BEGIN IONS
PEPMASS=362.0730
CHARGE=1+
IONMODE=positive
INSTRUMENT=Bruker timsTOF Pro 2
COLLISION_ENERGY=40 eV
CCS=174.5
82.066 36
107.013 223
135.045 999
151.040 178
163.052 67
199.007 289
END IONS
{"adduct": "[M+H]+", "formula": "C14H19NO6S2", "smiles": "C1CN(S(=O)(=O)c2ccc3c(c2)OCCO3)CCC1S(C)(=O)=O"}
